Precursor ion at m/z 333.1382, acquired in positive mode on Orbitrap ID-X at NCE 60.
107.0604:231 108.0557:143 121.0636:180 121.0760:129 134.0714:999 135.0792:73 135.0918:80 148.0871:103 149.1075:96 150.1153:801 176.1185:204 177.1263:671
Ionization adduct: [M+H]+
So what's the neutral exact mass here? 332.1307
Possible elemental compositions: C16H20N4O2S (+0.7 ppm), C9H20N10S2 (-1.4 ppm), C11H24O11 (-2.8 ppm), C14H27Cl2FO3 (-3.6 ppm), C11H20F4N4OS (+4.6 ppm); 32 CHNOPSFCl formulas within 5 ppm
Molecular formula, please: C16H20N4O2S
What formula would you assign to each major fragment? 176.1185 C10H14N3+, 150.1153 C9H14N2+, 134.0714 C7H8N3+, 121.0636 C6H7N3+, 107.0604 C6H7N2+
Annotated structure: Cc1ccc(S(=O)(=O)Nc2ccc(N3CCCCC3)nc2)cn1
